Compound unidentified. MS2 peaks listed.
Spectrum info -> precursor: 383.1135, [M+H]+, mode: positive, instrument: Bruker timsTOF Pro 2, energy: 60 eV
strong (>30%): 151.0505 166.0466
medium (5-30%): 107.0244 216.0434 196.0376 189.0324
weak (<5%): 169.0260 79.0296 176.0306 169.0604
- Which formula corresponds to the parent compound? C17H14F4N4O2
- Substructures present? amide; benzene ring; indole; imidazole; trifluoromethyl; aryl fluoride
- Canonical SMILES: c1[nH]c2cccc(F)c2c1C(NC(=O)c1cn2c(n1)COCC2)C(F)(F)F
- Structure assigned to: N-[2,2,2-trifluoro-1-(4-fluoro-1H-indol-3-yl)ethyl]-5H,6H,8H-imidazo[2,1-c][1,4]oxazine-2-carboxamide
